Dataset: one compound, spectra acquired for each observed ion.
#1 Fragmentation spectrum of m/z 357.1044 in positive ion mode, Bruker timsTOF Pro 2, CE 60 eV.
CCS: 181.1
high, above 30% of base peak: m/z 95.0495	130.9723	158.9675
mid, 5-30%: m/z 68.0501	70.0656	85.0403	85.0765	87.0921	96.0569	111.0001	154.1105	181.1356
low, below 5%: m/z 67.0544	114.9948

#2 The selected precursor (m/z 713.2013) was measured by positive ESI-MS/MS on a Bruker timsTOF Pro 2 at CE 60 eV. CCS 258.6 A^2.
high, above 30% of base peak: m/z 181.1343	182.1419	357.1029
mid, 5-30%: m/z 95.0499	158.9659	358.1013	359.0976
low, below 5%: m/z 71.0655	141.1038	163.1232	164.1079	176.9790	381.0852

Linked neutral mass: 356.0971 from 357.1044 as [M+H]+, 356.0970 from 713.2013 as [2M+H]+
Formula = C16H21ClN2O3S
Fragments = from the [M+H]+ precursor, 158.9675 C6H4ClOS+, 130.9723 C5H4ClS+, 111.0001 C6H4Cl+, 95.0495 C6H7O+, 87.0921 C4H11N2+
Smiles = O=S(=O)(c1ccc(Cl)cc1)C1(C(=O)N2CCC(N)C2)CCCC1
